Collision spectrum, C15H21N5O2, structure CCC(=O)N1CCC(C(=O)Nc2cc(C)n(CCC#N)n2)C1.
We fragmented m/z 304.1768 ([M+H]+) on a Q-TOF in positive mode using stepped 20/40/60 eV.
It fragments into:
```
mz=69.0335 int=2
mz=70.0654 int=18
mz=81.0456 int=2
mz=98.0603 int=100
mz=98.0717 int=25
mz=110.0716 int=14
mz=124.0507 int=2
mz=126.0916 int=2
mz=151.0983 int=65
mz=154.0865 int=13
mz=163.0981 int=10
mz=189.1140 int=3
mz=201.1136 int=3
mz=219.1243 int=5
mz=230.1396 int=8
mz=231.1258 int=2
mz=248.1508 int=33
mz=286.1666 int=10
mz=304.1772 int=95
```
Collision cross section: 168.2
